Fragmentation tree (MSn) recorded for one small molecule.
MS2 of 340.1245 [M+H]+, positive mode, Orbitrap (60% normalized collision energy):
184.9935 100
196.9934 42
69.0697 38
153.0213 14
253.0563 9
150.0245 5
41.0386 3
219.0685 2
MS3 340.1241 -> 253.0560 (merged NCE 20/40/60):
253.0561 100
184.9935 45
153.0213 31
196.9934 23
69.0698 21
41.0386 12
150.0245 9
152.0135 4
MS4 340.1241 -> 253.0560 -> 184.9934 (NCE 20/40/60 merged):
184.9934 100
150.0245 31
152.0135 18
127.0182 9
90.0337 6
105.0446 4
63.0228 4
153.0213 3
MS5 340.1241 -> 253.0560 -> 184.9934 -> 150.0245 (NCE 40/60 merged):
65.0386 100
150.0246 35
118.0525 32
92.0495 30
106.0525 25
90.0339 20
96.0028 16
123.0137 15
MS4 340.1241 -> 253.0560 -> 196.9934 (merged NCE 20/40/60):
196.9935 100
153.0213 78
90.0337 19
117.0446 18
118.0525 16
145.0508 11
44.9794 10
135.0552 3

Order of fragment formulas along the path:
C16H23ClN3OS+ -(C4H9NO)-> C12H14ClN2S+ -(C5H8)-> C7H6ClN2S+ -(Cl)-> C7H6N2S+
C16H23ClN3OS+ -(C4H9NO)-> C12H14ClN2S+ -(C4H8)-> C8H6ClN2S+
Question: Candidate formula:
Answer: C16H22ClN3OS
Question: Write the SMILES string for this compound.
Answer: CC(C)C(=O)NC(=S)Nc1cccc(Cl)c1N1CCCCC1
